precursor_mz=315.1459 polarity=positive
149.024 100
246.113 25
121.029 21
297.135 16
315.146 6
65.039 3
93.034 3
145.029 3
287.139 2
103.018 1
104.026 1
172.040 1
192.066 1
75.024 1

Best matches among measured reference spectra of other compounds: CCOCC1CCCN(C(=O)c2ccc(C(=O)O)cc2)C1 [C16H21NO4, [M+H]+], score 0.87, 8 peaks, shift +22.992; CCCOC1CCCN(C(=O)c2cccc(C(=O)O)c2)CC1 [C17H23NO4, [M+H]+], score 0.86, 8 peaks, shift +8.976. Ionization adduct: [M+H]+. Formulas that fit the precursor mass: C16H18N4O3 (+2.3 ppm), C13H22ClF3N2O (+4.3 ppm), C13H22N4O3S (-8.4 ppm); 41 CHNOPSFCl formulas within 10 ppm. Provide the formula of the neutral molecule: C16H18N4O3. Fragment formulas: 297.135 C16H17N4O2+; 246.113 C14H16NO3+; 149.024 C8H5O3+; 121.029 C7H5O2+; 93.034 C6H5O+; 65.039 C5H5+. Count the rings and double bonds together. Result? 10. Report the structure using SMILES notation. O=C(O)c1ccc(C(=O)N2CCCC(Cn3ccnn3)C2)cc1. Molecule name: 4-{3-[(1H-1,2,3-triazol-1-yl)methyl]piperidine-1-carbonyl}benzoic acid. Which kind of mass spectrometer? Bruker timsTOF Pro 2. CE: stepped 20/40/60 eV. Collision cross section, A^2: 177.2.
